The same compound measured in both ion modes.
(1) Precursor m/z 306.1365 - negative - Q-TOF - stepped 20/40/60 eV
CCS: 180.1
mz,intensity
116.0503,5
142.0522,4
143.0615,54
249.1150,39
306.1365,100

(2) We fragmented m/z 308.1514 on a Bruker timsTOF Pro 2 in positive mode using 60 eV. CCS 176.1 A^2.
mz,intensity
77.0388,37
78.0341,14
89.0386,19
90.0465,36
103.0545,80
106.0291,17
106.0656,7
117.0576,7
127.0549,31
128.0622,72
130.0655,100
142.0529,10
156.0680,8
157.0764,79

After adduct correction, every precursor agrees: 307.1438 from 306.1365 as [M-H]-, 307.1441 from 308.1514 as [M+H]+.
FORMULA: C17H17N5O
FRAGMENTS: from the [M-H]- precursor, 249.1150 C15H13N4-; 143.0615 C9H7N2-; 142.0522 C9H6N2-
SMILES: c1cc(-n2cccn2)ccc1CNc1ncccc1C(=O)NC
